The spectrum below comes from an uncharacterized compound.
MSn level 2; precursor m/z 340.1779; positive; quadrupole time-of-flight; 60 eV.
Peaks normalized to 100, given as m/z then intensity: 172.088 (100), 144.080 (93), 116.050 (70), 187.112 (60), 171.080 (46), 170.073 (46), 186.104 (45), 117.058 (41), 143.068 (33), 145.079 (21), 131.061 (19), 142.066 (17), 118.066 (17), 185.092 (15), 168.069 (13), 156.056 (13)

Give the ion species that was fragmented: [M+H]+
So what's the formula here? C18H21N5O2
Which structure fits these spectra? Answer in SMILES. Cc1cc(CN(C)C(=O)c2cc(C3CC3)nc3c2c(C)nn3C)no1
